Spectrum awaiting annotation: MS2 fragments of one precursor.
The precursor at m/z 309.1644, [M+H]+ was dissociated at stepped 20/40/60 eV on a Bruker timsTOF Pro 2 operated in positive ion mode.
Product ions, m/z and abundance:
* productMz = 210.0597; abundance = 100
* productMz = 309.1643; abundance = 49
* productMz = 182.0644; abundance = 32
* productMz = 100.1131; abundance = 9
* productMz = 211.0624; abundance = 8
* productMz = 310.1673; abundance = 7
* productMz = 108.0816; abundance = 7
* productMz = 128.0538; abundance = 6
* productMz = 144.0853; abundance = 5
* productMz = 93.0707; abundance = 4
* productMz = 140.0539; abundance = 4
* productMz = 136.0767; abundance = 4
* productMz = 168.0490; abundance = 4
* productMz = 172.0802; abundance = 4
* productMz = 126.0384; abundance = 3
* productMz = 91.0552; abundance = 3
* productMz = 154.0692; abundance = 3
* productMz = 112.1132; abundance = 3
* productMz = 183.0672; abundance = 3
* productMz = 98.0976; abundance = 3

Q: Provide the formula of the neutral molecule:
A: C16H24N2O2S
Q: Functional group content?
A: amide; thioether; piperidine
Q: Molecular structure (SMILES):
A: CC1CCN(C(=O)CSCc2noc3c2CCCC3)CC1
